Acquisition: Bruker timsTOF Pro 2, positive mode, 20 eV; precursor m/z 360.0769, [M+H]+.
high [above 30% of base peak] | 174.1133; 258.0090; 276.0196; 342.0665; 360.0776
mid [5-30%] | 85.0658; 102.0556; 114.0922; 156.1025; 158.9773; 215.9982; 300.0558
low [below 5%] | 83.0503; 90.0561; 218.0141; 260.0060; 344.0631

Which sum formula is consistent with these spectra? C16H19Cl2NO4. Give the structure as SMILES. O=C(O)CCN(C(=O)Cc1ccc(Cl)c(Cl)c1)C1CCOCC1.
